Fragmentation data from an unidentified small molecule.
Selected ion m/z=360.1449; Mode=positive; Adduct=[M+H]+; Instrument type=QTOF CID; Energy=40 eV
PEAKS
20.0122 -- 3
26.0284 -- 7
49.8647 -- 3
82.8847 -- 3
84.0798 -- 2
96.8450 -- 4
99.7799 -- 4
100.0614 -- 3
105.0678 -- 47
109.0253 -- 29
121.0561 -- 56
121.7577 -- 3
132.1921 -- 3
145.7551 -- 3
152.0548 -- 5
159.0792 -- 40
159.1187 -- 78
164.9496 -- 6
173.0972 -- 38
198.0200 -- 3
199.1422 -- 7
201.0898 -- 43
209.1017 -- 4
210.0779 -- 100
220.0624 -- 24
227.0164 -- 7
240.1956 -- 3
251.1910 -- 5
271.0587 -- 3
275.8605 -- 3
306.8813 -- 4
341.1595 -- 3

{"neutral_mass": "359.1369", "precursor_ion": "C19H22NO6+", "fragments": "220.0624 C11H10NO4+; 210.0779 C10H12NO4+; 198.0200 C11H4NO3+; 173.0972 C12H13O+; 159.1187 C12H15+", "formula": "C19H21NO6", "rdbe": "10", "smiles": "Cc1ccc(OCc2ccc(C(=O)N3CCOCC3C(=O)O)o2)c(C)c1", "name": "4-{5-[(2,4-dimethylphenoxy)methyl]furan-2-carbonyl}morpholine-3-carboxylic acid"}
